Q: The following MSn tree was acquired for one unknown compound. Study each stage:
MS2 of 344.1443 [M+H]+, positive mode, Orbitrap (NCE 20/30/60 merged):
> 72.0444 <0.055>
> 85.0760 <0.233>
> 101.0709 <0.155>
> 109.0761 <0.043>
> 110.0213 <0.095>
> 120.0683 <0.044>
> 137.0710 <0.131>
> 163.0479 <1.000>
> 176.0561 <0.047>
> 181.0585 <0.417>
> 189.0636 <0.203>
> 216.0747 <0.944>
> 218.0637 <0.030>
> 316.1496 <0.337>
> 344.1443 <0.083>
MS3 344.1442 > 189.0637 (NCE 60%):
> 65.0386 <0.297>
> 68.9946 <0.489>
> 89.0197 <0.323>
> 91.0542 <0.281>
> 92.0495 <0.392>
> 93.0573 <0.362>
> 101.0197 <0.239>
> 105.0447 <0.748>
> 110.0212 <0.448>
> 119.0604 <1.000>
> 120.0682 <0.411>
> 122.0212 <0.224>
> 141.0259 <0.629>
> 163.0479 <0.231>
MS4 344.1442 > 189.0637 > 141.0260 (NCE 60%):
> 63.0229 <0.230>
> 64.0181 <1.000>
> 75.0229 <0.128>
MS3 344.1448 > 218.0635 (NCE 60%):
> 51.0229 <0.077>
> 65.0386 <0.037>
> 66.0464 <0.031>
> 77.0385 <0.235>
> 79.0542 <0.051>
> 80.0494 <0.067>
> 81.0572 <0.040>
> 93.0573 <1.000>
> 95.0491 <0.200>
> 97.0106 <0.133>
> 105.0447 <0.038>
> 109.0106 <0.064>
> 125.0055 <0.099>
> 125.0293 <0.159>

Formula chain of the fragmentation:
C13H17F3N7O+ -(C6H10N2O)-> C7H7F3N5+
Formula: C13H16F3N7O
Smiles: Cn1nc(Cn2cc(CN3CCNC(=O)C3)nn2)cc1C(F)(F)F
